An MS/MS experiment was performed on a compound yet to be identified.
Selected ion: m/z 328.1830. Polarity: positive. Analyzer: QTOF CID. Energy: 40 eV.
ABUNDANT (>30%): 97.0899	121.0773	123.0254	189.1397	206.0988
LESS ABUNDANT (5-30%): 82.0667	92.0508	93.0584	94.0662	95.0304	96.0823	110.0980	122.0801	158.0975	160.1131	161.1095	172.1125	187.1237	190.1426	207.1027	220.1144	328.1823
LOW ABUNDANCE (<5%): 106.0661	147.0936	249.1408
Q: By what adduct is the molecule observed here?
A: [M+H]+
Q: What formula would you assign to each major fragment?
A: 220.1144 C13H15FNO+, 206.0988 C12H13FNO+, 123.0254 C7H4FO+, 110.0980 C7H12N+, 97.0899 C6H11N+, 96.0823 C6H10N+, 95.0304 C6H4F+, 82.0667 C5H8N+
Q: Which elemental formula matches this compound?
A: C19H22FN3O
Q: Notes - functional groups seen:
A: amide, tertiary amine, benzene ring, pyridine, piperidine, aryl fluoride
Q: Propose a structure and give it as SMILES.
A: CC1CN(Cc2ccccn2)CCC1NC(=O)c1cccc(F)c1
